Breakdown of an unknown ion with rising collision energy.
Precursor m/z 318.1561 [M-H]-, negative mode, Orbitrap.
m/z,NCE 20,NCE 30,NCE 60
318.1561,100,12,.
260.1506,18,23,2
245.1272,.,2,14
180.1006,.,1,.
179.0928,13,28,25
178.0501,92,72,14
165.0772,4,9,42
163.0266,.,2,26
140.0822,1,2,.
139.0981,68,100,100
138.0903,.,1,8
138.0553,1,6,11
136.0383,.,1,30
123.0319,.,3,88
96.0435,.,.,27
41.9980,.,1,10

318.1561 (C15H20N5O3-) is most intense at low collision energy but is overtaken by 139.0981 (C6H11N4-) at high collision energy.
Fragment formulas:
260.1506 C13H18N5O-; 179.0928 C8H11N4O-; 178.0501 C9H8NO3-; 165.0772 C7H9N4O-; 139.0981 C6H11N4-; 138.0553 C7H8NO2-; 136.0383 C5H4N4O-; 96.0435 C3H4N4-
Which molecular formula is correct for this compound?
C15H21N5O3
Molecular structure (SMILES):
COc1cn(CC(=O)Nc2n[nH]c(CC(C)C)n2)c(C)cc1=O
